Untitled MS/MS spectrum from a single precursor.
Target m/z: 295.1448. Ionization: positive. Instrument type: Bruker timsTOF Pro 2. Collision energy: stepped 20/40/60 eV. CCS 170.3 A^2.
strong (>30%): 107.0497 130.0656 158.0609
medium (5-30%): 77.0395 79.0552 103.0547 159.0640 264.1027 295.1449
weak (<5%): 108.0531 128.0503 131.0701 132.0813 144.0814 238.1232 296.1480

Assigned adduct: [M+H]+. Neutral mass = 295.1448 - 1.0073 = 294.1375 Da.
25 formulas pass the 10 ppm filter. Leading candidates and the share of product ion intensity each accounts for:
C15H19FN2O3 -1.5 ppm, 81%
C18H18N2O2 +2.4 ppm, 82%
C8H16F2N8O2 +3.7 ppm, 81%
C13H19ClN6 +5.3 ppm, 82%
The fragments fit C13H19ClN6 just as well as C18H18N2O2, but the true formula is C18H18N2O2 (+2.4 ppm, RDBE 11).
The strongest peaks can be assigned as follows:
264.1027 C17H14NO2+, loss of methylamine (CH5N)
158.0609 C10H8NO+, loss of C8H11NO
132.0813 C9H10N+, loss of C9H9NO2
130.0656 C9H8N+, loss of C9H11NO2
107.0497 C7H7O+, loss of C11H12N2O
103.0547 C8H7+, loss of C10H12N2O2
79.0552 C6H7+, loss of C12H12N2O2
77.0395 C6H5+, loss of C12H14N2O2; phenyl
Bond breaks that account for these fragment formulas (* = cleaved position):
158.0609 *C(=O)c1cccc2c1ccn2C
132.0813 *c1cccc2c1ccn2C
130.0656 *c1cccc2c1ccn2C
107.0497 *Cc1cccc(O)c1
The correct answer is N-[(3-hydroxyphenyl)methyl]-N,1-dimethyl-1H-indole-4-carboxamide, C18H18N2O2, SMILES CN(Cc1cccc(O)c1)C(=O)c1cccc2c1ccn2C.
